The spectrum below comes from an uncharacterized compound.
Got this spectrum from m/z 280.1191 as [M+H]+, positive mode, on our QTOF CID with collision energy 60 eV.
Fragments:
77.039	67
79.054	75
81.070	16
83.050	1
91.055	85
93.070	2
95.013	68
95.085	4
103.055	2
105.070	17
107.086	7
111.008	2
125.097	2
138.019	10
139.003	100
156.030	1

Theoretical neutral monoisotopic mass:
279.1107
Can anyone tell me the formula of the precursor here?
C14H18NO5+
Main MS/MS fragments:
139.003 C6H3O4+, 91.055 C7H7+, 79.054 C6H7+
What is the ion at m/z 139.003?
C6H3O4+
Neutral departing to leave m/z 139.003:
C8H15NO
State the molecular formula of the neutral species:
C14H17NO5
Total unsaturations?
7
Notes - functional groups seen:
carboxylic acid; amide; furan
Report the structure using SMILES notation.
O=C(O)c1ccc(C(=O)NC2CCCC3OCCC23)o1
